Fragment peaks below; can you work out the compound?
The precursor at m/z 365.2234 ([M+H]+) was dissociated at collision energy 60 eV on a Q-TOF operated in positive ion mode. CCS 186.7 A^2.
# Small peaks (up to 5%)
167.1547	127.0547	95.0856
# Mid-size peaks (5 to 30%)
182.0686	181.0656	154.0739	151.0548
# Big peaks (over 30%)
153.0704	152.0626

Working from [M+H]+: M = 365.2234 - 1.0073 = 364.2161 Da.
10 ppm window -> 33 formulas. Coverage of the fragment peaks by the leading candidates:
C16H28N8S +1.0 ppm, 75%
C23H28N2O2 +2.9 ppm, 98%
C28H28 -8.2 ppm, 77%
The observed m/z 181.0656 matches C13H9O+, which is contained in C23H28N2O2 and absent from C28H28.
Chosen: C23H28N2O2. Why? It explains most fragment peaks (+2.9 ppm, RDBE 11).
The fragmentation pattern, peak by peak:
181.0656 C13H9O+, loss of C10H20N2O
167.1547 C10H19N2+, loss of C13H10O2
153.0704 C12H9+, loss of C11H20N2O2
152.0626 C12H8+, loss of C11H21N2O2
151.0548 C12H7+, loss of C11H22N2O2
Correct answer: CNC(=O)CC1(CNC(=O)c2ccccc2-c2ccccc2)CCCCC1 with formula C23H28N2O2
